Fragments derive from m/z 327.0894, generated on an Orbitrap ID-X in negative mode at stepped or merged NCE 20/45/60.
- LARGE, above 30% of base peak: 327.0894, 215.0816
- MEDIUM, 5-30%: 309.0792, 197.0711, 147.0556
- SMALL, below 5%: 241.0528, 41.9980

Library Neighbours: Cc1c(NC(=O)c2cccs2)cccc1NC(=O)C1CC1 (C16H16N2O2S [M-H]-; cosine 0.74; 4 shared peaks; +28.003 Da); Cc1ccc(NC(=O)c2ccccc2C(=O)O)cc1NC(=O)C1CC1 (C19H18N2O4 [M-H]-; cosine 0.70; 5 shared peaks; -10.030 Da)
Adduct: [M-H]-
Candidate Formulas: C10H21ClN4O4S (-1.6 ppm), C15H21Cl2F3 (-1.7 ppm), C18H17ClN2O2 (-3.6 ppm); 38 CHNOPSFCl formulas within 5 ppm
Formula: C18H17ClN2O2
Fragments: 309.0792 C18H14ClN2O-; 215.0816 C12H11N2O2-; 197.0711 C12H9N2O-; 147.0556 C8H7N2O-
Rdbe: 11
Smiles: N(C(=O)c1cccc(Cl)c1)c1cccc(NC(=O)C2CC2)c1C
Name: 3-chloro-N-{3-[(cyclopropylcarbonyl)amino]-2-methylphenyl}benzamide
